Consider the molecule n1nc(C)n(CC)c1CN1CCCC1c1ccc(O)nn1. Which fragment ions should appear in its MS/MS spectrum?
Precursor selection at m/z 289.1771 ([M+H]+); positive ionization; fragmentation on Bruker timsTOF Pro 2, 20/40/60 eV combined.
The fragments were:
{"peaks": [[82.065, 4, "C5H8N+"], [94.066, 3], [97.041, 6, "C4H5N2O+"], [123.056, 2, "C6H7N2O+"], [124.087, 3, "C6H10N3+"], [134.048, 16], [147.056, 28, "C8H7N2O+"], [149.072, 58, "C8H9N2O+"], [161.071, 4, "C9H9N2O+"], [178.098, 100, "C9H12N3O+"], [289.178, 20, "C14H21N6O+"]]}
